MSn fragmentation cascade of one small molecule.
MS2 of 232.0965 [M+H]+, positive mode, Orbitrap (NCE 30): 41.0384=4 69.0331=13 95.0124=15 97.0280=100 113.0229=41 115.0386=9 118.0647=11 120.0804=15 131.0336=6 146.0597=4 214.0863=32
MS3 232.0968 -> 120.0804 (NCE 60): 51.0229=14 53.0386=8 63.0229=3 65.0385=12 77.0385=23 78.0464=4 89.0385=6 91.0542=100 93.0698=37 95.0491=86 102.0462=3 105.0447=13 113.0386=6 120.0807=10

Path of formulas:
C13H14NO3+ -(C5H4O3)-> C8H10N+
{"formula": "C13H13NO3", "smiles": "O=C(O)C1(C(=O)N2Cc3ccccc3C2)CC1"}
